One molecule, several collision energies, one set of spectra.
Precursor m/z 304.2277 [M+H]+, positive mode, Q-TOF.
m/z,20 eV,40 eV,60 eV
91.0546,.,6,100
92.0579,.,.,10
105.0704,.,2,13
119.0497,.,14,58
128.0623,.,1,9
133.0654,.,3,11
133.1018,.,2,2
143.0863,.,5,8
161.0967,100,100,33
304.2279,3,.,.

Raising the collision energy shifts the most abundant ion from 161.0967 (C11H13O+) to 91.0546 (C7H7+).
Top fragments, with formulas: 161.0967 C11H13O+; 133.0654 C9H9O+; 119.0497 C8H7O+; 105.0704 C8H9+; 91.0546 C7H7+
Anyone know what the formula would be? C19H29NO2
SMILES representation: CC(C)C(O)C1(CNCc2ccc3c(c2)CC(C)(C)O3)CC1
